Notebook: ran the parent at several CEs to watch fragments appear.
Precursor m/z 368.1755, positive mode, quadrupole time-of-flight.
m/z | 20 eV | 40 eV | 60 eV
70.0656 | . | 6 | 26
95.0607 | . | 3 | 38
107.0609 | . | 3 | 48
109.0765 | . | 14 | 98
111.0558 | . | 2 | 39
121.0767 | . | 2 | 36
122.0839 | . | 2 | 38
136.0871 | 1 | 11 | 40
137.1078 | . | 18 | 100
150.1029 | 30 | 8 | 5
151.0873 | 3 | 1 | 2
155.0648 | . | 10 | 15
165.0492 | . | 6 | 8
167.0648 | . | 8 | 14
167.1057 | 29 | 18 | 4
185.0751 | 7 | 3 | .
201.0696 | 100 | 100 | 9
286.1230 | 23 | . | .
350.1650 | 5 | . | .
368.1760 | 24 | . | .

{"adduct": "[M+H]+", "fragments": "286.1230 C12H20N3O3S+, 155.0648 C7H11N2S+, 150.1029 C8H12N3+, 137.1078 C8H13N2+, 136.0871 C7H10N3+, 122.0839 C7H10N2+, 121.0767 C7H9N2+, 111.0558 C5H7N2O+", "formula": "C16H25N5O3S", "smiles": "c1(S(=O)(=O)NC2CCOC2c2cnn(C)c2)c(CC)nn(C)c1CC", "name": "3,5-diethyl-1-methyl-N-[(2R,3S)-2-(1-methyl-1H-pyrazol-4-yl)oxolan-3-yl]-1H-pyrazole-4-sulfonamide"}
